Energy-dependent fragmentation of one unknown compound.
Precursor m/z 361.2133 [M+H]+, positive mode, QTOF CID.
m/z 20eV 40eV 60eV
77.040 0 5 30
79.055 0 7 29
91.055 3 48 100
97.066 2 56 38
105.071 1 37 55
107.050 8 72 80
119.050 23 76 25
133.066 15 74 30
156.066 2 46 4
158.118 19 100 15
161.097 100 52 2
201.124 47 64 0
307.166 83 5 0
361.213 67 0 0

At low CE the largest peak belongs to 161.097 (C11H13O+); by high CE, 91.055 (C7H7+) is largest.
1. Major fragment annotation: 307.166 C16H23N2O4+; 201.124 C9H17N2O3+; 161.097 C11H13O+; 158.118 C8H16NO2+; 156.066 C7H10NO3+; 133.066 C9H9O+; 119.050 C8H7O+; 107.050 C7H7O+
2. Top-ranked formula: C20H28N2O4
3. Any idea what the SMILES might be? O=C(NCc1ccccc1OCC1CC1)N1CCOC2(CCOCC2)C1
